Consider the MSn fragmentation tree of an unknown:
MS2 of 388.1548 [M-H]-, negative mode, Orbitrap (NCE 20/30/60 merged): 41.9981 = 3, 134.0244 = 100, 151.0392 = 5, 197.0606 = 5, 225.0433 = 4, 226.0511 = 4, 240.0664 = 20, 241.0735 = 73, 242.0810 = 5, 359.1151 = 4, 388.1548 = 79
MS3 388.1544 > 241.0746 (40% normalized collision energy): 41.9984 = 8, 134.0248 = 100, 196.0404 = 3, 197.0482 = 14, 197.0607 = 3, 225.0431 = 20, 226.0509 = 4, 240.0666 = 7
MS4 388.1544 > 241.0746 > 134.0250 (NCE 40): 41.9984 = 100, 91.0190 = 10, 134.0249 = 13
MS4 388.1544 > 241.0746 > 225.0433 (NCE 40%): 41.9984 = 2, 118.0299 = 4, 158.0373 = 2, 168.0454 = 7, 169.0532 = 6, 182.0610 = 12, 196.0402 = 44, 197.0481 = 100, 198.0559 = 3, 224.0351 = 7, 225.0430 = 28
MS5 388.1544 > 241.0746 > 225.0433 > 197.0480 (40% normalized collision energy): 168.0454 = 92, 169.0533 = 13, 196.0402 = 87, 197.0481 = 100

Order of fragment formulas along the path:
C24H22NO4- -(C10H11O)-> C14H11NO3- -(C7H7O)-> C7H4NO2-
C24H22NO4- -(C10H11O)-> C14H11NO3- -(CH4)-> C13H7NO3- -(CO)-> C12H7NO2-
{"formula": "C24H23NO4", "smiles": "CCC(Oc1cccc(NC(=O)c2cccc(OC)c2)c1)C(=O)c1ccccc1", "name": "N-[3-(1-benzoylpropoxy)phenyl]-3-methoxybenzamide"}
